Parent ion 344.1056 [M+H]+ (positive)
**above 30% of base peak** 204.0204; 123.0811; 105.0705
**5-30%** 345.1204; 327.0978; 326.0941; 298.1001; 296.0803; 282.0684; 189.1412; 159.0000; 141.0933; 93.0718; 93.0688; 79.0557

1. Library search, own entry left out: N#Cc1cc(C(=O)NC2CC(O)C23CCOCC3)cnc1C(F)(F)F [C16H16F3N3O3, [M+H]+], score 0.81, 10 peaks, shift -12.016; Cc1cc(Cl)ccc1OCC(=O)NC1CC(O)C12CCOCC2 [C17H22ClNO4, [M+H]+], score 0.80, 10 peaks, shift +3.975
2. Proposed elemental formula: C16H19ClFNO4
3. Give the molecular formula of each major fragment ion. 326.0941 C16H18ClFNO3+; 298.1001 C15H18ClFNO2+; 282.0684 C14H14ClFNO2+; 204.0204 C11H7ClNO+; 93.0688 C7H9+
4. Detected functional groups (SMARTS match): amide; alcohol; benzene ring; aryl fluoride; aryl chloride
5. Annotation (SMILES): O=C(COc1ccc(Cl)c(F)c1)NC1CC(O)C12CCOCC2
6. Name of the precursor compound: 2-(4-chloro-3-fluorophenoxy)-N-[(1R,3R)-3-hydroxy-7-oxaspiro[3.5]nonan-1-yl]acetamide
7. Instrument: Bruker timsTOF Pro 2
8. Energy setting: 20 eV
9. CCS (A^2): 179.7
